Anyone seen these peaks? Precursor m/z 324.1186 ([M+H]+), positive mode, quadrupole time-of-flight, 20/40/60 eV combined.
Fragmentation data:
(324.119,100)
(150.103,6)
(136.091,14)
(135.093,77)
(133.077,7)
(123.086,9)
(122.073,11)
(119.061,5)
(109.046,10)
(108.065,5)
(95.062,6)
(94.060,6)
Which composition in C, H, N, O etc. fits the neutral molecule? C15H18FN3O2S. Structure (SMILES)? Cn1ncc2c1CCCC2NS(=O)(=O)Cc1ccccc1F.
